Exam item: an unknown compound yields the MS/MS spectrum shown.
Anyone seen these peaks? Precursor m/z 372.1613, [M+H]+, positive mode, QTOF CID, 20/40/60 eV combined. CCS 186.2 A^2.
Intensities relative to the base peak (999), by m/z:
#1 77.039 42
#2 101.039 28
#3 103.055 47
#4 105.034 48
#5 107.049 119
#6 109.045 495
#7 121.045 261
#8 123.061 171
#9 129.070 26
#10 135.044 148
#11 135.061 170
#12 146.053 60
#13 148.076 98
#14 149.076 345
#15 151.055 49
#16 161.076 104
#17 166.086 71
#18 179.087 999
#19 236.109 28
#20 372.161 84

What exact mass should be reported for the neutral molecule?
371.1533
Parent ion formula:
C21H23FNO4+
Peak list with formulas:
179.087 C11H12FO+, 149.076 C10H10F+, 135.061 C9H8F+, 135.044 C8H7O2+, 123.061 C8H8F+, 121.045 C8H6F+, 109.045 C7H6F+, 107.049 C7H7O+
Give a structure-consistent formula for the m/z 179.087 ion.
C11H12FO+
Fragment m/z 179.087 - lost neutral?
C10H11NO3
Can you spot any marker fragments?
109.045 = fluorobenzyl
Which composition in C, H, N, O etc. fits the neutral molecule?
C21H22FNO4
DBE:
11
Detected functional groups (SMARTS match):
carboxylic acid; amide; benzene ring; aryl fluoride
Annotated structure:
CN(Cc1ccc(C(=O)O)cc1)C(=O)C1(c2ccc(F)cc2)CCOCC1
